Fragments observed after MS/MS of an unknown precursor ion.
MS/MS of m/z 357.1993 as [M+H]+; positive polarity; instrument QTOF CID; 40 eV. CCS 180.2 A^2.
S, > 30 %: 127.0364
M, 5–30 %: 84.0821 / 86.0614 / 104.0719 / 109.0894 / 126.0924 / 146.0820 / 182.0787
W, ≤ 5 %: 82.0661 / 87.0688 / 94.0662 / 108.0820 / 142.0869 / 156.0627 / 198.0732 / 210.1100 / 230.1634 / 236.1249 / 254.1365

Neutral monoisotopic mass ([M+H]+): 357.1993 - 1.0073 = 356.1920 Da
Elemental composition C18H26F2N2O3 (+2.5 ppm, RDBE 6), picked from 49 formulas within 10 ppm.
Taking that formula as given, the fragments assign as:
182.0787 C10H10F2N+, loss of C8H17NO3
146.0820 C6H12NO3+, loss of C12H15F2N
127.0364 C7H5F2+, loss of C11H22N2O3
126.0924 C7H12NO+, loss of C11H15F2NO2
104.0719 C4H10NO2+, loss of C14H17F2NO
The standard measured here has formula C18H26F2N2O3 and structure c1ccc(F)c(CN2CC(COCC(=O)N(C)C)OC(C)(C)C2)c1F.
